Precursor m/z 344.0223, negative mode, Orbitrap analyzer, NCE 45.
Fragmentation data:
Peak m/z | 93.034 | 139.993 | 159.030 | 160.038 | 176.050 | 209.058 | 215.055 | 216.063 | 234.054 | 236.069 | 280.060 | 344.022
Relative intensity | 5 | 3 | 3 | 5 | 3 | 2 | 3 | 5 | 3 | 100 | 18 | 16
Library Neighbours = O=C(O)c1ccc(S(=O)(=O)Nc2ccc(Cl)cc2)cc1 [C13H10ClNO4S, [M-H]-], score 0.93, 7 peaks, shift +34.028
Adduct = [M-H]-
Neutral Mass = 345.0283
Formula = C14H10F3NO4S
Rdbe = 9
Groups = carboxylic acid; aniline nitrogen; sulfonamide; benzene ring; trifluoromethyl
Smiles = c1cc(C(=O)O)ccc1S(=O)(=O)Nc1cccc(C(F)(F)F)c1
